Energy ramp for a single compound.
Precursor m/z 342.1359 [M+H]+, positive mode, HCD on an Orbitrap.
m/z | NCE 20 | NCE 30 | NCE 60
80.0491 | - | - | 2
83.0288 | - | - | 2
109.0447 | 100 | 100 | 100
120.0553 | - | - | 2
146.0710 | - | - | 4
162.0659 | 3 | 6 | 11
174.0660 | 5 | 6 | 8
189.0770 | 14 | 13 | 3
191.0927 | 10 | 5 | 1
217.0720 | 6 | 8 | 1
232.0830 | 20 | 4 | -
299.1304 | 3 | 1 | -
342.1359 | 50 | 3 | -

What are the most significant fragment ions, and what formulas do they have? 232.0830 C10H10N5O2+, 191.0927 C9H11N4O+, 189.0770 C9H9N4O+, 162.0659 C8H8N3O+, 109.0447 C7H6F+
Formula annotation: C17H16FN5O2
Identify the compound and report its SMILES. O=C(NCc1ccc(F)cc1)N1CCc2nc3cc[nH]n3c(=O)c2C1
